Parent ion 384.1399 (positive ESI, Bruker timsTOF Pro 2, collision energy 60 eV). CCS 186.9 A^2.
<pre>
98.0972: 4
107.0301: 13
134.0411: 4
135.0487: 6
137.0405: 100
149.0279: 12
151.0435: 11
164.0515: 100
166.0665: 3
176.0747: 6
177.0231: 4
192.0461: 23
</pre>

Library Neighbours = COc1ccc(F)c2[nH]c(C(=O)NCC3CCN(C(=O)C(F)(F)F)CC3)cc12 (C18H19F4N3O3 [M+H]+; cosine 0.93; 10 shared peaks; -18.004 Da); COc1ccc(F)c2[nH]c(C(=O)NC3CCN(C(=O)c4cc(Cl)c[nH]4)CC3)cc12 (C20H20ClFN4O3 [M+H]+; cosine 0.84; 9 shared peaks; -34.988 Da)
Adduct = [M+H]+
Neutral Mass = 383.1315
Formula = C17H22FN3O4S
Fragments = 192.0461 C10H7FNO2+, 176.0747 C7H14NO2S+, 164.0515 C9H7FNO+, 135.0487 C5H11O2S+, 134.0411 C8H5FN+, 98.0972 C6H12N+
Smiles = COc1ccc(F)c2[nH]c(C(=O)NCC3CCN(S(C)(=O)=O)CC3)cc12
